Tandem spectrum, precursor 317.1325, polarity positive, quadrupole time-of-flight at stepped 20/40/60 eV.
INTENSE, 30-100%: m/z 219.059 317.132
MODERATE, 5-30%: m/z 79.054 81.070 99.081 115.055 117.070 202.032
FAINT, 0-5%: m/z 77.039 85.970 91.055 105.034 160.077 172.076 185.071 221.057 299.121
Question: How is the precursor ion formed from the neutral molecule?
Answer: [M+H]+
Question: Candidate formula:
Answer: C17H20N2O2S
Question: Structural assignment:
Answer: c1cccc(-c2[nH]c(SCC3CCCCO3)nc(=O)c2C)c1
